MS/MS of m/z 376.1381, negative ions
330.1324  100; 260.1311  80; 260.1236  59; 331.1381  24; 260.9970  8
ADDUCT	[M+HCOO]-
FORMULA	C16H20F3NO3
PRECURSOR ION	C17H21F3NO5-
FRAGMENTS	330.1324 C16H19F3NO3-
NEUTRAL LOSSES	CH2O2 (formic acid from the adduct) to 330.1324
SMILES	CCC(NC(=O)c1cccc2c1OCC2(C)C)C(O)C(F)(F)F
INSTRUMENT	Bruker timsTOF Pro 2
COLLISION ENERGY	20 eV
CCS	191.9
